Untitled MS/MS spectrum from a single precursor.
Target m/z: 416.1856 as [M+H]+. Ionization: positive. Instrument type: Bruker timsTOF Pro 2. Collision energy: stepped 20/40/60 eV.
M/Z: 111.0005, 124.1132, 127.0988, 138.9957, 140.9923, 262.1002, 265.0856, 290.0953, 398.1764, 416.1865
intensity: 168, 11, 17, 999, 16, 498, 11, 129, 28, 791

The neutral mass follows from [M+H]+ as 416.1856 - 1.0073 = 415.1783 Da.
108 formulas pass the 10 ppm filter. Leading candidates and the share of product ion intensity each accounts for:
C14H25F4N7OS +1.4 ppm, 99%
C21H26ClN5O2 +2.0 ppm, 99%
C20H26N5O3P +2.4 ppm, 99%
Product-ion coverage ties C21H26ClN5O2 with C20H26N5O3P; formula assigned as C21H26ClN5O2 (+2.0 ppm, RDBE 11).
Here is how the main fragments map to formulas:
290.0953 C16H17ClNO2+, loss of C5H10N4
262.1002 C15H17ClNO+, loss of C6H10N4O
138.9957 C7H4ClO+, loss of C14H23N5O
111.0005 C6H4Cl+, loss of C15H23N5O2
The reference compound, CCn1cnnc1CNC(=O)C1CC2CCCCC2N1C(=O)c1cccc(Cl)c1, has the formula C21H26ClN5O2.
Stereo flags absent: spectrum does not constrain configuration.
